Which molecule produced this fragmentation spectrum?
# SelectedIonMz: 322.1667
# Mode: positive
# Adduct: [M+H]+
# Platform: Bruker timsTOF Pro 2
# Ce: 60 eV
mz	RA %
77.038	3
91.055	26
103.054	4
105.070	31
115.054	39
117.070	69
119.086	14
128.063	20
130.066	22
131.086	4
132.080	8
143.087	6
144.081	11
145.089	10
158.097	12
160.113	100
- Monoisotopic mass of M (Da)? 321.1590
- Formula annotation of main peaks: 160.113 C11H14N+, 117.070 C9H9+, 115.054 C9H7+, 105.070 C8H9+, 91.055 C7H7+
- State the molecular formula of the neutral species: C18H19N5O
- Common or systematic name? N-{pyrazolo[1,5-a]pyrimidin-7-yl}-2-(1,2,3,4-tetrahydroisoquinolin-2-yl)propanamide
- Tentative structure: CC(C(=O)Nc1ccnc2ccnn12)N1CCc2ccccc2C1
